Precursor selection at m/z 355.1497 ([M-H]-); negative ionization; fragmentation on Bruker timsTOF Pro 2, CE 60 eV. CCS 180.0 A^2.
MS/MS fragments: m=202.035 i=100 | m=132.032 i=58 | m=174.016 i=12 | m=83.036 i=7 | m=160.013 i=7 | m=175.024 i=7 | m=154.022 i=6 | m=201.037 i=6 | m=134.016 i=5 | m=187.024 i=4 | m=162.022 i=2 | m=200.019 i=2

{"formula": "C15H19F3N6O", "smiles": "CC(C)(C)C1NC(=O)CCC1Nc1cc(C(F)(F)F)nc2ncnn12"}
